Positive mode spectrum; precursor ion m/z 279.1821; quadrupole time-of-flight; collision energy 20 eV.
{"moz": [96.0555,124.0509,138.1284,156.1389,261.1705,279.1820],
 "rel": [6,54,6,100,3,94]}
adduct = [M+H]+
neutral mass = 278.1743
candidate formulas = C14H22N4O2 (+2.0 ppm), C14H30OS2 (+3.7 ppm), C13H27ClN2O2 (-4.6 ppm), C13H26O6 (+6.8 ppm); 7 CHNOPSFCl formulas within 10 ppm
formula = C14H22N4O2
fragments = 261.1705 C14H21N4O+, 156.1389 C9H18NO+, 138.1284 C9H16N+, 124.0509 C5H6N3O+, 96.0555 C4H6N3+
smiles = CC1(C)CN(C(=O)CCc2nnc[nH]2)C2CCCC2O1
